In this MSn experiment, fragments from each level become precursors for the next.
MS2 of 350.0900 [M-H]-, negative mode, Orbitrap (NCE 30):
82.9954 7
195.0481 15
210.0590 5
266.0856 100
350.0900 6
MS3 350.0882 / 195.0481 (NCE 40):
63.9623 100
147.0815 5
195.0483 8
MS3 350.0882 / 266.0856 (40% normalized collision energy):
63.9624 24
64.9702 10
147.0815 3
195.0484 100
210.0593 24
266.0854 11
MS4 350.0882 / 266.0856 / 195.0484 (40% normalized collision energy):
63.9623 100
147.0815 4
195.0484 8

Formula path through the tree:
C17H20NO3S2-, minus C7H9NOS gives C10H11O2S-
C17H20NO3S2-, minus C4H4S gives C13H16NO3S-, minus C3H5NO gives C10H11O2S-
{"formula": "C17H21NO3S2", "smiles": "c1csc(C(C)(O)CNS(=O)(=O)c2ccc3c(c2)CCCC3)c1"}
